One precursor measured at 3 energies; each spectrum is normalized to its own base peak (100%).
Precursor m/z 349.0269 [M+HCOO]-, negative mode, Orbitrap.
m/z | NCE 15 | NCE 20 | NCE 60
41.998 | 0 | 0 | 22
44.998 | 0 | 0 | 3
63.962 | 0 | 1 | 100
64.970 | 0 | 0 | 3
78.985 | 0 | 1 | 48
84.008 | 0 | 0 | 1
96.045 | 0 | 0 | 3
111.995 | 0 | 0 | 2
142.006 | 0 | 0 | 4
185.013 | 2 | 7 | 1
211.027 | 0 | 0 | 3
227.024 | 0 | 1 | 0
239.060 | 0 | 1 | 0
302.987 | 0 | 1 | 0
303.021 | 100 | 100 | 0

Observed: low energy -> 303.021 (C11H12ClN2O4S-) base peak; high energy -> 63.962 (O2S-) base peak.
Note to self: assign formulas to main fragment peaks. 303.021 C11H12ClN2O4S-, 78.985 CH3O2S-, 63.962 O2S-, 41.998 CNO-
Composition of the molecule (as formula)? C11H13ClN2O4S
Connectivity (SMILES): COc1ncc(C(=O)NC2CCS(=O)(=O)C2)cc1Cl
